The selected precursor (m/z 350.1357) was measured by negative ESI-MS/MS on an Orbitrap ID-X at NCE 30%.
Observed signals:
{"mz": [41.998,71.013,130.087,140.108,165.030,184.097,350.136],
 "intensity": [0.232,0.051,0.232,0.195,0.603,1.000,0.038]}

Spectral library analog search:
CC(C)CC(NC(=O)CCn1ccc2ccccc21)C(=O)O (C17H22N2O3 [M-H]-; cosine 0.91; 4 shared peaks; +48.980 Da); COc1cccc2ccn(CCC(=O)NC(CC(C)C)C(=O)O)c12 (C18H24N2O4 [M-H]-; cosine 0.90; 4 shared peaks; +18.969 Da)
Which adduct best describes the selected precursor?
[M-H]-
What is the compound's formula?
C16H21N3O6
Connectivity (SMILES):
CC(C)CC(NC(=O)CCNC(=O)c1ccc([N+](=O)[O-])cc1)C(=O)O
